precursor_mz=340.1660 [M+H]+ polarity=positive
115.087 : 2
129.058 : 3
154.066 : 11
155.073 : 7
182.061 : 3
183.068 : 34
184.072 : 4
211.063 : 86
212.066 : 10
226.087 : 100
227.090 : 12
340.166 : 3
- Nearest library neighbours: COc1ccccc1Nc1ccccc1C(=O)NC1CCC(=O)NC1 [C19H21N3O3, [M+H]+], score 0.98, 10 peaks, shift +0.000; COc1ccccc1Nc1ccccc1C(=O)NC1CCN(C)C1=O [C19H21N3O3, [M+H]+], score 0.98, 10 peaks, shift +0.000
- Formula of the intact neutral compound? C19H21N3O3
- Major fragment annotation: 226.087 C14H12NO2+; 211.063 C13H9NO2+; 183.068 C12H9NO+
- Which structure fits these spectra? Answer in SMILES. C1CC(C(N)=O)CN1C(=O)c1ccccc1Nc1ccccc1OC
- MS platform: Bruker timsTOF Pro 2
- Collision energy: stepped 20/40/60 eV
- CCS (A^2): 177.6
